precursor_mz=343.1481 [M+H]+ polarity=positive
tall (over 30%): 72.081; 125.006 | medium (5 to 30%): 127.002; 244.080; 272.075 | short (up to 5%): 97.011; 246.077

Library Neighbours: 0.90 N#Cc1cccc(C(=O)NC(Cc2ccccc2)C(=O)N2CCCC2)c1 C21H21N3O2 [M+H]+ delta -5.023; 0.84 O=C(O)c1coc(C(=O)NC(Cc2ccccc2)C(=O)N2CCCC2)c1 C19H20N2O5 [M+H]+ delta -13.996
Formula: C19H22N2O2S
Precursor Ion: C19H23N2O2S+
Neutral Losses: C4H9N (pyrrolidine) to 272.075
Smiles: Cc1ccsc1C(=O)NC(Cc1ccccc1)C(=O)N1CCCC1
Instrument: Bruker timsTOF Pro 2
Collision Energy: stepped 20/40/60 eV
Ccs: 180.3
